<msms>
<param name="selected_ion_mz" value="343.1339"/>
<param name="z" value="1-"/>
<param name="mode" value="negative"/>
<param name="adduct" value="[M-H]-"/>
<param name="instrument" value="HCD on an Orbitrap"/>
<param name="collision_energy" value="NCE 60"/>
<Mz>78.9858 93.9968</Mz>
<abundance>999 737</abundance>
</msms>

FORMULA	C15H24N2O5S
SMILES	C1CC(CNC(=O)c2cc(C)oc2C)(OC)CCN1S(C)(=O)=O
